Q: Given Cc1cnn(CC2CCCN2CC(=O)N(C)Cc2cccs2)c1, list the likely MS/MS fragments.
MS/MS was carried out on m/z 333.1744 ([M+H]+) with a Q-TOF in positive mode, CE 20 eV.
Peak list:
{"mz": [333.175, 178.135, 251.122, 155.118, 96.081, 97.011, 253.119, 153.102, 235.155, 221.111],
 "intensity": [1000, 638, 563, 218, 183, 124, 35, 35, 27, 22]}
Collision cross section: 179.1
